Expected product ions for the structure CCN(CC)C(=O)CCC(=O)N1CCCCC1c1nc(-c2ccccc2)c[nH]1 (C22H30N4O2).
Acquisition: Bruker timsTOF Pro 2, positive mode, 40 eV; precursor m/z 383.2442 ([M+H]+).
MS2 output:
m_z = 100.039; relInt = 2 | m_z = 100.076; relInt = 3 | m_z = 128.071; relInt = 8 | m_z = 128.108; relInt = 13 | m_z = 145.077; relInt = 2 | m_z = 156.103; relInt = 100 | m_z = 211.124; relInt = 16 | m_z = 310.155; relInt = 19
Collision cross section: 194.3
